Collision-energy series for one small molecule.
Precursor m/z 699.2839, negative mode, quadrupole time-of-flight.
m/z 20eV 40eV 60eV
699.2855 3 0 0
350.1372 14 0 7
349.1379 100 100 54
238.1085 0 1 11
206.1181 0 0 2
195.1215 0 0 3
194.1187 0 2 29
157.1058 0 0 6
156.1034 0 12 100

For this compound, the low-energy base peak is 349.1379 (C15H20F3N2O4-) and the high-energy base peak is 156.1034 (C8H14NO2-).
Adduct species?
[2M-H]-
Fragment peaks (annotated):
349.1379 C15H20F3N2O4-, 238.1085 C12H16NO4-, 194.1187 C11H16NO2-, 156.1034 C8H14NO2-
What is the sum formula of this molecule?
C15H21F3N2O4
2D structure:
O=C(O)CCC1CCCCN1C(=O)C1CC(=O)N(CC(F)(F)F)C1
